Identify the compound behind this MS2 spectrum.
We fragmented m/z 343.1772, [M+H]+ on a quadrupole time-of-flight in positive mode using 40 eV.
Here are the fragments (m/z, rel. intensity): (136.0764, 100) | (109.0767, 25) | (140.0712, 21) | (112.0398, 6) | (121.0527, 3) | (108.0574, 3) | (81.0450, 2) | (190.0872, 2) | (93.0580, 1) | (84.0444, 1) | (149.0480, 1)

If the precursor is [M+H]+, then M = 343.1772 - 1.0073 = 342.1699 Da.
Mass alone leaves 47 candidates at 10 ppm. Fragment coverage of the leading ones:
C11H22N10OS +0.1 ppm, 100%
C15H23FN4O4 -1.2 ppm, 100%
C18H22N4O3 +2.1 ppm, 100%
Result: C18H22N4O3 (+2.1 ppm, RDBE 10). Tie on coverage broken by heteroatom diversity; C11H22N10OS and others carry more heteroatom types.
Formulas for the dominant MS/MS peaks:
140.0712 C7H10NO2+, loss of C11H13N3O
136.0764 C8H10NO+, loss of C10H13N3O2
112.0398 C5H6NO2+, loss of C13H17N3O
109.0767 C6H9N2+, loss of C12H14N2O3
Putative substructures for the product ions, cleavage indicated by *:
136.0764 *CN(*)c1ccc(OC)cc1
112.0398 *C(=O)C1CC(=O)N(*)C1
109.0767 *CCCn1cccn1
The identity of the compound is COc1ccc(N2CC(C(=O)NCCCn3cccn3)CC2=O)cc1, formula C18H22N4O3.
